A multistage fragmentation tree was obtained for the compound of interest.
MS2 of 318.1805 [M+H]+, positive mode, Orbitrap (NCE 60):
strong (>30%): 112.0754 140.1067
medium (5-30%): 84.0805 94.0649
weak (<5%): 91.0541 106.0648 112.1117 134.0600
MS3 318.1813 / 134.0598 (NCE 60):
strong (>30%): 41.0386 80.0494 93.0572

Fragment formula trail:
C17H24N3O3+, minus C9H16N2O2 gives C8H8NO+
{"formula": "C17H23N3O3", "smiles": "CNC(=O)c1cccc(NC(=O)C2(N3CCOCC3)CCC2)c1"}
